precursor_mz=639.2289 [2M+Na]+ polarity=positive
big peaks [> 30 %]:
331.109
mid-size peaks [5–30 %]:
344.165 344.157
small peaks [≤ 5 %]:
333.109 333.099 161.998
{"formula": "C15H20N2O3S", "smiles": "O=C(O)C1CC2CCCCC2N1C(=O)CCc1cscn1", "instrument": "Bruker timsTOF Pro 2", "collision_energy": "40 eV", "ccs": "243.1"}
